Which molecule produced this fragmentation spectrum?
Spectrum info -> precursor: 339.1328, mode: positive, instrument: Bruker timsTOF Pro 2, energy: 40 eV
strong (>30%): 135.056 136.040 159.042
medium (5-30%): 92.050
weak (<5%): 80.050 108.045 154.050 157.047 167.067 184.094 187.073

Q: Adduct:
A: [M+H]+
Q: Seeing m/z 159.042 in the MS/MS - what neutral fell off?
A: C9H12N2O2
Q: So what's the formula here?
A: C17H17F3N2O2
Q: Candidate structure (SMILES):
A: Cc1cc(=O)c(C(=O)NCC(C)c2cccc(C(F)(F)F)c2)c[nH]1
